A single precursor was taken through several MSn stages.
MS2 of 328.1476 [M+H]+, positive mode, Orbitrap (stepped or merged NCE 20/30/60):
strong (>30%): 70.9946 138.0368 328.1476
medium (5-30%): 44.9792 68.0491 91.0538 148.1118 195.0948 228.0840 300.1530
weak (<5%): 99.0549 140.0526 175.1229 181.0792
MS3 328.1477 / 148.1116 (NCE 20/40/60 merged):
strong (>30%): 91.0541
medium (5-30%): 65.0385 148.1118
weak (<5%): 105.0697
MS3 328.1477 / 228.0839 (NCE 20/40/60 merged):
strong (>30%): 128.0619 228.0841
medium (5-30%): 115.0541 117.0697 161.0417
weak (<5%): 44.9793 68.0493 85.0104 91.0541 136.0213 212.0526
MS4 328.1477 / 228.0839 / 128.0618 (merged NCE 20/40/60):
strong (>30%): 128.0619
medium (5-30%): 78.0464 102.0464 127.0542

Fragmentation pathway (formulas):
C18H22N3OS+, minus C8H8N2OS gives C10H14N+
- Composition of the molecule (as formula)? C18H21N3OS
- Connectivity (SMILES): O=C1CN(Cc2csc(C3CC3)n2)CCN1Cc1ccccc1
